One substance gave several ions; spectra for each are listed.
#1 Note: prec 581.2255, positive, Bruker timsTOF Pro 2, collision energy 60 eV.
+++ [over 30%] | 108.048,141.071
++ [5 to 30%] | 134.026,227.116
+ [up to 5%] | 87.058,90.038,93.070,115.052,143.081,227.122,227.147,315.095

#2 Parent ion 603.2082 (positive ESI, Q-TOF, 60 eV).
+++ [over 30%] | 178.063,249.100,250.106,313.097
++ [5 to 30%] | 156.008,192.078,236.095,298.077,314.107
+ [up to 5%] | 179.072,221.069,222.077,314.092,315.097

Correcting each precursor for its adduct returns 290.1091 from 581.2255 as [2M+H]+; 290.1095 from 603.2082 as [2M+Na]+.
Q: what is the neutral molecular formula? C15H18N2O2S
For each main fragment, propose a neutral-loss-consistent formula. from the [2M+H]+ precursor, 141.071 C11H9+, 134.026 C4H8NO2S+, 108.048 C3H10NOS+
Can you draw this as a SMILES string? c1ccc2ccc(CNC(=O)NCCS(C)=O)cc2c1
